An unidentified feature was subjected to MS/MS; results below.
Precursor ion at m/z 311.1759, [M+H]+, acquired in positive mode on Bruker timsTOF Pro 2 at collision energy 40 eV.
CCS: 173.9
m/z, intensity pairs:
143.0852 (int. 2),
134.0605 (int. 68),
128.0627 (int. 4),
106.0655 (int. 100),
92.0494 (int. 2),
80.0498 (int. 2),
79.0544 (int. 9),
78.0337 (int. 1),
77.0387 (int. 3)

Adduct [M+H]+ -> M = 311.1759 - 1.0073 = 310.1686 Da
Mass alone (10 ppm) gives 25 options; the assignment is C19H22N2O2, error +1.6 ppm, RDBE 10.
Fragments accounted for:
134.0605 C8H8NO+, loss of C11H15NO
128.0627 C10H8+, loss of C9H15N2O2
106.0655 C7H8N+, loss of C12H15NO2
79.0544 C6H7+, loss of C13H16N2O2
77.0387 C6H5+, loss of C13H18N2O2; phenyl
Substructures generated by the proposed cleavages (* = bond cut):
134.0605 *C(=O)c1cccn1C1CC1
106.0655 *c1cccn1C1CC1
79.0544 *c1ccccc1
77.0387 *c1ccccc1
Our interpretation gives 1-cyclopropyl-N-{[(2R,3S)-2-phenyloxolan-3-yl]methyl}-1H-pyrrole-2-carboxamide (C19H22N2O2): O=C(NCC1CCOC1c1ccccc1)c1cccn1C1CC1
